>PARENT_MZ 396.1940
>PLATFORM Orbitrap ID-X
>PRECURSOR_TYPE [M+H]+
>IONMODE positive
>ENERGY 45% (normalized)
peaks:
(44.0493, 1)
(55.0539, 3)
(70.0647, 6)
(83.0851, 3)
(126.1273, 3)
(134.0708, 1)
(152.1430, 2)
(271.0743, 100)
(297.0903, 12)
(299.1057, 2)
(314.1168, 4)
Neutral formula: C22H26ClN5
Annotate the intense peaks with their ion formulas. 297.0903 C16H14ClN4+; 271.0743 C14H12ClN4+; 70.0647 C4H8N+
Compound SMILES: Clc1ccc(-c2cc3c(N4CCN(C5CCCCC5)CC4)nccn3n2)cc1
